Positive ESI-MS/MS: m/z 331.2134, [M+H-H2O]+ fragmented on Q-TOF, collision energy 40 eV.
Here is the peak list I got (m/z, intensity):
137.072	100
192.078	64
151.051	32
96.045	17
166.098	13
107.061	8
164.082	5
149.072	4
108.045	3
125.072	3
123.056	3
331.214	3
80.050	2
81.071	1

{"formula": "C18H28N4O3", "smiles": "CCOC(=O)c1cnc(NC2CC(N3CCOCC3)C2(C)C)nc1C"}
